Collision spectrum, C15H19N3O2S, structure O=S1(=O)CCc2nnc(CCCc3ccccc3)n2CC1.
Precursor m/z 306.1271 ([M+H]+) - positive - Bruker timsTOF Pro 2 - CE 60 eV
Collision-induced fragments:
91.055:14 = C7H7+
108.056:22 = C5H6N3+
109.064:21
122.072:84 = C6H8N3+
136.087:93 = C7H10N3+
148.087:17 = C8H10N3+
150.103:100 = C8H12N3+
240.150:13 = C15H18N3+
